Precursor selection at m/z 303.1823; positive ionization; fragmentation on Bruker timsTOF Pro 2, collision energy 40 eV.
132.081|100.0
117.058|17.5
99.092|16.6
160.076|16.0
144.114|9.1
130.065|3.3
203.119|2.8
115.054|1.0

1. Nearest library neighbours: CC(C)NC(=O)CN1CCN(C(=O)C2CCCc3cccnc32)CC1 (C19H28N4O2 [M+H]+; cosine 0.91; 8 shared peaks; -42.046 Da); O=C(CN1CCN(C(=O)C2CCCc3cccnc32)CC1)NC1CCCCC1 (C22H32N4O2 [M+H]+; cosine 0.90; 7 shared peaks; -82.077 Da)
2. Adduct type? [M+H]+
3. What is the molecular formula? C16H22N4O2
4. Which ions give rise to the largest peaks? 160.076 C10H10NO+; 144.114 C6H14N3O+; 132.081 C9H10N+; 130.065 C9H8N+; 117.058 C8H7N+; 99.092 C5H11N2+
5. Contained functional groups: amide; tertiary amine; pyridine; piperazine
6. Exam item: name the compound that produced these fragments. 2-[4-(5,6,7,8-tetrahydroquinoline-8-carbonyl)piperazin-1-yl]acetamide
7. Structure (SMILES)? NC(=O)CN1CCN(C(=O)C2CCCc3cccnc32)CC1
